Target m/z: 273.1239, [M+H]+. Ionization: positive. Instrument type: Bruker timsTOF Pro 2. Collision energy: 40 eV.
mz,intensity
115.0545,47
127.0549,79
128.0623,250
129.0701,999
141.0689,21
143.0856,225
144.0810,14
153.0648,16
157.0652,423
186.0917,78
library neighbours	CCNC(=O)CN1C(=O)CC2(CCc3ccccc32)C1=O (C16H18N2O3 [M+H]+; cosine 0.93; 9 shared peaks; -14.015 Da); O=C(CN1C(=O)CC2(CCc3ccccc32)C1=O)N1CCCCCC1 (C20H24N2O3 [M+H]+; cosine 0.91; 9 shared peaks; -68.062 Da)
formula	C15H16N2O3
precursor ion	C15H17N2O3+
groups	amide; imide; benzene ring
smiles	CNC(=O)CN1C(=O)CC2(CCc3ccccc32)C1=O
